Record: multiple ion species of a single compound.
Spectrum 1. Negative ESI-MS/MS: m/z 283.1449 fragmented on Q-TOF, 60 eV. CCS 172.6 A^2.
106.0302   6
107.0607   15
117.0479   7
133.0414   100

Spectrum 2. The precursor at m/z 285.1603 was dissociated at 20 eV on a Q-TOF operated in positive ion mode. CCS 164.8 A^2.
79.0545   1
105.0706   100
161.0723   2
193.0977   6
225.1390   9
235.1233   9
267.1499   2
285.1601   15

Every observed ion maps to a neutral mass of 284.1522 from 283.1449 as [M-H]-, 284.1530 from 285.1603 as [M+H]+.
{"formula": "C17H20N2O2", "fragments": "from the [M+H]+ precursor, 235.1233 C16H15N2+; 225.1390 C15H17N2+; 193.0977 C10H13N2O2+; 105.0706 C8H9+", "smiles": "c1ccc(NCc2ccccc2C)c(NC(=O)COC)c1", "name": "2-methoxy-N-(2-{[(2-methylphenyl)methyl]amino}phenyl)acetamide"}
